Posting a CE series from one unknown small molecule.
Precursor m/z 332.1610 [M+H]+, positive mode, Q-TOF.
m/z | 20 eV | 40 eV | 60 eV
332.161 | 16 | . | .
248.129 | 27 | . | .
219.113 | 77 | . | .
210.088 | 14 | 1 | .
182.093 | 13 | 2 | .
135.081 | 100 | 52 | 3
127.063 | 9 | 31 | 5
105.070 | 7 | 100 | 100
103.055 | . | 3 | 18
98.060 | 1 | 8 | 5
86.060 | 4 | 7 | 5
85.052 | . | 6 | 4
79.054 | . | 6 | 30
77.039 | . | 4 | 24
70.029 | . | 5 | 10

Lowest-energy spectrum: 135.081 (C9H11O+) on top. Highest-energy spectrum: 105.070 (C8H9+) on top.
{"fragments": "248.129 C14H18NO3+, 210.088 C9H12N3O3+, 182.093 C8H12N3O2+, 135.081 C9H11O+, 127.063 C6H9NO2+, 105.070 C8H9+, 103.055 C8H7+, 79.054 C6H7+", "formula": "C17H21N3O4", "name": "2-(2,6-dimethylphenoxy)-1-[3-(5-methyl-1,3,4-oxadiazol-2-yl)morpholin-4-yl]ethan-1-one", "smiles": "Cc1nnc(C2COCCN2C(=O)COc2c(C)cccc2C)o1"}
